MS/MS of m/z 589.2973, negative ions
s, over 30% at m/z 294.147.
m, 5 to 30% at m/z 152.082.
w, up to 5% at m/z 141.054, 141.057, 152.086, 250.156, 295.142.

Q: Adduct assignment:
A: [2M-H]-
Q: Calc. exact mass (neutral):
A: 295.1532
Q: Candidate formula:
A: C14H21N3O4
Q: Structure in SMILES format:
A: CC(C)n1nccc1C(=O)NC1(CC(=O)O)CCOCC1
Q: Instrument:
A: Bruker timsTOF Pro 2
Q: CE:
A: stepped 20/40/60 eV
Q: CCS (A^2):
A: 239.2
